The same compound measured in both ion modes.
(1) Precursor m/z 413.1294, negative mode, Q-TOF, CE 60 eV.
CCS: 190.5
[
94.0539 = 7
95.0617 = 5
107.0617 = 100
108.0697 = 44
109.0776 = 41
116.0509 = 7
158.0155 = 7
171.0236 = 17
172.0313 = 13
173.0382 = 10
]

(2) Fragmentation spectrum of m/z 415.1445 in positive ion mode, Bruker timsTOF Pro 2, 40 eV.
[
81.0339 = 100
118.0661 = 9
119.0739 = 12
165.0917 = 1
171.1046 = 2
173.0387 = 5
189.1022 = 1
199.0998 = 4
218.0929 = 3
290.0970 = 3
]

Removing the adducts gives 414.1367 from 413.1294 as [M-H]-; 414.1372 from 415.1445 as [M+H]+.
Formula: C20H22N4O4S
Fragments: from the [M-H]- precursor, 172.0313 C6H8N2O2S-; 171.0236 C6H7N2O2S-; 109.0776 C6H9N2-; 108.0697 C6H8N2-; 107.0617 C6H7N2-
Smiles: Cc1nn(CC(=O)NCc2ccco2)c(C)c1S(=O)(=O)N1CCc2ccccc21
